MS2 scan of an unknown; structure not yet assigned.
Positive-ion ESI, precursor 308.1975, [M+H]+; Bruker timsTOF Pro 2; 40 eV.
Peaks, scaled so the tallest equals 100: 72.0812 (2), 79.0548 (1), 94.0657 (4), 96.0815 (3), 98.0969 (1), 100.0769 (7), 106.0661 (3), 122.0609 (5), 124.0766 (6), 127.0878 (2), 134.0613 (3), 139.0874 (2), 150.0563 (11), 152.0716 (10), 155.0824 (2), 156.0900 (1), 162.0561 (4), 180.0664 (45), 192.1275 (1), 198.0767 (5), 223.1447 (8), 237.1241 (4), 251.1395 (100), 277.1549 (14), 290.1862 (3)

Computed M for [M+H]+: 308.1975 - 1.0073 = 307.1902
Considering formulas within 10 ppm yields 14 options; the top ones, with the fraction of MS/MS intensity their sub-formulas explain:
C16H25N3O3 +2.1 ppm, 98%
C14H27F2N3S +2.8 ppm, 70%
C11H26ClN7O +4.8 ppm, 87%
C10H26N7O2P +5.4 ppm, 84%
C9H22FN9O2 +7.1 ppm, 84%
Record: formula C16H25N3O3; mass accuracy +2.1 ppm; RDBE 6; chosen by fragment support.
Fragment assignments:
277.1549 C15H21N2O3+, loss of methylamine (CH5N)
251.1395 C13H19N2O3+, loss of C3H7N
180.0664 C9H10NO3+, loss of C7H16N2
152.0716 C8H10NO2+, loss of C8H16N2O
150.0563 C8H8NO2+, loss of C8H18N2O
Top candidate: (2R,6S)-1,2,6-trimethyl-4-[2-(oxan-4-yl)-1,3-oxazole-4-carbonyl]piperazine, C16H25N3O3, SMILES CC1CN(C(=O)c2coc(C3CCOCC3)n2)CC(C)N1C
